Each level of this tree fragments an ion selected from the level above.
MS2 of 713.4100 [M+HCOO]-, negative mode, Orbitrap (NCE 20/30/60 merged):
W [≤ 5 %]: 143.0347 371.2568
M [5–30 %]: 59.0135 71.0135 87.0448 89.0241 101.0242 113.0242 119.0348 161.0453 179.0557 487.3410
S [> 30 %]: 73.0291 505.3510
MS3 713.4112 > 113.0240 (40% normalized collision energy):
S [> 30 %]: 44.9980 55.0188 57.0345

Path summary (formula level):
C37H61O13- -(C32H56O10)-> C5H5O3-
Formula	C36H60O11
Smiles	C1CC2(C)C(C(C)CCC(O)C(C)(C)O)CCC2(C)C2CCC3C(C)(C(=O)OC4OC(CO)C(O)C(O)C4O)C(O)CC(O)C34CC124
